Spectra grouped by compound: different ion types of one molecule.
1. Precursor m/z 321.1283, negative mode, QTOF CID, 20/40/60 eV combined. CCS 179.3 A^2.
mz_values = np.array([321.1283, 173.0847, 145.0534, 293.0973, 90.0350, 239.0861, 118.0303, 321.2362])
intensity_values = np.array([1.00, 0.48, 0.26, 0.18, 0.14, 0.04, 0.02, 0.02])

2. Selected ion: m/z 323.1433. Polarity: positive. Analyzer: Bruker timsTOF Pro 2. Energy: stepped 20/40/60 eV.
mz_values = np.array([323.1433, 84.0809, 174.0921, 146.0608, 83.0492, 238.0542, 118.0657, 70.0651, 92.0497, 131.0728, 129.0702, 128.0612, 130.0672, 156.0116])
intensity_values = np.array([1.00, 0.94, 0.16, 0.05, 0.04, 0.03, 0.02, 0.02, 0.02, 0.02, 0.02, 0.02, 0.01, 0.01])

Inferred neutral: 322.1356 from 321.1283 as [M-H]-; 322.1360 from 323.1433 as [M+H]+
{"formula": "C16H22N2O3S", "fragments": "from the [M+H]+ precursor, 174.0921 C11H12NO+, 146.0608 C9H8NO+, 84.0809 C5H10N+, 83.0492 C5H7O+", "smiles": "O=C(Nc1cccc(S(=O)(=O)N2CCCCC2)c1)C1CCC1"}
